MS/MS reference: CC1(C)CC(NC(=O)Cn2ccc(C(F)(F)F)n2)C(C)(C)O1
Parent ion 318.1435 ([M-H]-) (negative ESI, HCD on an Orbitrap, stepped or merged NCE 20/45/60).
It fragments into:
68.9952 99
82.0093 73
89.0141 90
109.0202 48
129.0265 999
135.0171 79
149.0326 128
318.1434 942
